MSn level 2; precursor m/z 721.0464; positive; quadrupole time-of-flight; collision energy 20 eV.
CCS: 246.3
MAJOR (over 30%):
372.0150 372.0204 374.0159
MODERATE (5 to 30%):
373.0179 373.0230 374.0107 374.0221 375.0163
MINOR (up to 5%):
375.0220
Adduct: [2M+Na]+
Neutral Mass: 349.0288
Formula: C15H12ClN3O3S
